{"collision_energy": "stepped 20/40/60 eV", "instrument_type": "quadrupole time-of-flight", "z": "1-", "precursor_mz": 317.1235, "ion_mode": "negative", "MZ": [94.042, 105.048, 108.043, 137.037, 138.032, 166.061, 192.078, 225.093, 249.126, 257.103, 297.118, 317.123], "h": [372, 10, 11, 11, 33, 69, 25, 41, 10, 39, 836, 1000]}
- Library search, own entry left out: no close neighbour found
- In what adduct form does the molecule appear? [M-H]-
- Molecular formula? C13H17F3N4O2
- What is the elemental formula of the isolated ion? C13H16F3N4O2-
- Structure, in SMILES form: CCOC(=O)c1nccc(NC2CCN(CC(F)(F)F)C2)n1
